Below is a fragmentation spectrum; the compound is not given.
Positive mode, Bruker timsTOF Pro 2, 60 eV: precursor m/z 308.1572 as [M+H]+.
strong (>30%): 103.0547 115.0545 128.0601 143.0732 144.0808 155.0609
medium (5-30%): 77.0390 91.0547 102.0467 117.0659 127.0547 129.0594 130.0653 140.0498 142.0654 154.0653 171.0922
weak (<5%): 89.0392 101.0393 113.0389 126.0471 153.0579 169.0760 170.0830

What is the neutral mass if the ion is [M+H]+? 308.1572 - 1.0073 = 307.1499 Da.
21 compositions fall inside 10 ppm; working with C16H19F2N3O (+1.0 ppm; RDBE 8).
Fragments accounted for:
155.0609 C10H7N2+, loss of C6H13F2NO
144.0808 C10H10N+, loss of C6H10F2N2O
143.0732 C10H9N+, loss of C6H11F2N2O
130.0653 C9H8N+, loss of C7H12F2N2O
127.0547 C10H7+, loss of C6H13F2N3O
115.0545 C9H7+, loss of C7H13F2N3O
103.0547 C8H7+, loss of C8H13F2N3O
Substructure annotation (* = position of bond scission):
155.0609 *c1ccccc1-c1ccnn1C
Pretty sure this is 3-(difluoromethyl)-1-{[2-(1-methyl-1H-pyrazol-5-yl)phenyl]methyl}pyrrolidin-3-ol, C16H19F2N3O, SMILES Cn1nccc1-c1ccccc1CN1CCC(O)(C(F)F)C1.
